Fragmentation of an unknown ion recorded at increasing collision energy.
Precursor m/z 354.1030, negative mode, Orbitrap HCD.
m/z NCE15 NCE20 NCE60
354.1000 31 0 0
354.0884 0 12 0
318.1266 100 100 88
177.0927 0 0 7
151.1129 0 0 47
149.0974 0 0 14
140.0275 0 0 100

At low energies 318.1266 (C18H21ClNO2-) dominates the spectrum; 140.0275 (C7H7ClN-) does so at high energies.
What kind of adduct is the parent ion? [M+Cl]-. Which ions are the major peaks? 318.1266 C18H21ClNO2-, 151.1129 C10H15O-, 149.0974 C10H13O-, 140.0275 C7H7ClN-. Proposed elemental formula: C18H22ClNO2. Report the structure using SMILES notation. Cc1ccc(NC(=O)C23CCC(C)(C(=O)C2)C3(C)C)cc1Cl.
